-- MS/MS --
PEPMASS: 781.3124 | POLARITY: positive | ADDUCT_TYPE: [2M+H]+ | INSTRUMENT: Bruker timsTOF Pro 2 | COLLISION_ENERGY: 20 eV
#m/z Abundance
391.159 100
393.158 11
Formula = C22H22N4OS
Precursor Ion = C44H45N8O2S2+
Fragments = 391.159 C22H23N4OS+
